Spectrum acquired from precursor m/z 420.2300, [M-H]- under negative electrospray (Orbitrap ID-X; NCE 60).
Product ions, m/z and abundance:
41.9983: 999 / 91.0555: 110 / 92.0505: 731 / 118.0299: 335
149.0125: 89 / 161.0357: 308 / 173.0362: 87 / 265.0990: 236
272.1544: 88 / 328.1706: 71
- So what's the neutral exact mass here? 421.2365
- PRECURSOR_FORMULA: C25H30N3O3-
- Determine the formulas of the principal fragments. 265.0990 C16H13N2O2-, 161.0357 C8H5N2O2-, 118.0299 C7H4NO-, 92.0505 C6H6N-, 41.9983 CNO-
- What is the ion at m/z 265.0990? C16H13N2O2-
- Loss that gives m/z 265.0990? C9H17NO
- Any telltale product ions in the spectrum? 41.9983 = cyanate
- Elemental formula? C25H31N3O3
- RDBE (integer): 12
- Groups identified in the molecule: amide, urea, benzene ring, pyrrolidine
- Molecular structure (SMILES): O=C(NCCc1ccccc1)c1ccc(NC(=O)N2CCC(C3CCOCC3)C2)cc1
